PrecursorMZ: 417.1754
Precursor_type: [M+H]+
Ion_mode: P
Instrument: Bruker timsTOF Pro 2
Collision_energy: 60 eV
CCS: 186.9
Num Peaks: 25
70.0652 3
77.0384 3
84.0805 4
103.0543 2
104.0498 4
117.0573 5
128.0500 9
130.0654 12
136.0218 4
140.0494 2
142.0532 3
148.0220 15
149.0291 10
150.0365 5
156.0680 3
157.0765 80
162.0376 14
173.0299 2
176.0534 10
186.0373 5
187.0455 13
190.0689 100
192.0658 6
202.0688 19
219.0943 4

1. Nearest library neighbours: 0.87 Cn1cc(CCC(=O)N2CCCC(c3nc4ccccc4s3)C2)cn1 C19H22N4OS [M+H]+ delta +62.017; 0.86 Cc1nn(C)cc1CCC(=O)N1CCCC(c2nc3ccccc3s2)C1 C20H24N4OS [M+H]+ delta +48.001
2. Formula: C24H24N4OS
3. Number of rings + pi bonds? 15
4. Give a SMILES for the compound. O=C(CCc1cnn(-c2ccccc2)c1)N1CCCC(c2nc3ccccc3s2)C1
5. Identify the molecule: 1-[3-(1,3-benzothiazol-2-yl)piperidin-1-yl]-3-(1-phenyl-1H-pyrazol-4-yl)propan-1-one
